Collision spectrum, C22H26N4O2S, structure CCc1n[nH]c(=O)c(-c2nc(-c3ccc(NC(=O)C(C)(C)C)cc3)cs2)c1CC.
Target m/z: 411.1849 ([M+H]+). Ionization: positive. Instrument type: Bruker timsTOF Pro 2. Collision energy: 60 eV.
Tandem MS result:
strong (>30%): 106.065 117.058 149.030 150.037 311.115 326.120
medium (5-30%): 151.022 178.098 227.064 312.114 395.153
CCS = 211.8
